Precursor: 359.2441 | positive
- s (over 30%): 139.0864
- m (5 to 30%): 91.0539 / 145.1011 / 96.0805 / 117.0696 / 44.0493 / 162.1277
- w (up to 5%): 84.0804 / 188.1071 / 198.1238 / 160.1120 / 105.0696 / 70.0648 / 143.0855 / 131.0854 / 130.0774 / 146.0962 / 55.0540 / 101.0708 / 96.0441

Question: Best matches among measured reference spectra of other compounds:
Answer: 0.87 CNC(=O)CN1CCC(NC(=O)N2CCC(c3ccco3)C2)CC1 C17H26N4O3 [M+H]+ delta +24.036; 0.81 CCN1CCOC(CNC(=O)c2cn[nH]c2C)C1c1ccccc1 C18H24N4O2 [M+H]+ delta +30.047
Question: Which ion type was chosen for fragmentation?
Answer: [M+H]+
Question: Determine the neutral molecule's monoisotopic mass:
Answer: 358.2369
Question: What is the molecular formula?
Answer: C20H30N4O2
Question: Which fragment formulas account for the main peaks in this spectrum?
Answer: 145.1011 C11H13+, 139.0864 C7H11N2O+, 91.0539 C7H7+
Question: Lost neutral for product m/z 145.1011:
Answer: C9H18N4O2
Question: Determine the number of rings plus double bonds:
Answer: 8
Question: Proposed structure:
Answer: CNC(=O)CN1CCC(NC(=O)N2CCC(c3ccccc3)CC2)CC1
Question: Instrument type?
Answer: Orbitrap ID-X
Question: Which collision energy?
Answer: NCE 60
